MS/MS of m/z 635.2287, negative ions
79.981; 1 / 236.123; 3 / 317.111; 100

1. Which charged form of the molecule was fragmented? [2M-H]-
2. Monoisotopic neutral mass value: 318.1184
3. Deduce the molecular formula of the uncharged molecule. C12H22N4O2S2
4. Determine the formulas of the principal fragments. 317.111 C12H21N4O2S2-, 236.123 C12H18N3S-
5. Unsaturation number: 4
6. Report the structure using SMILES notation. CC(C)(C)c1nsc(N2CCC(CS(N)(=O)=O)CC2)n1
7. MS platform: Bruker timsTOF Pro 2
8. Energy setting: 40 eV
9. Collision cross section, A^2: 269.3
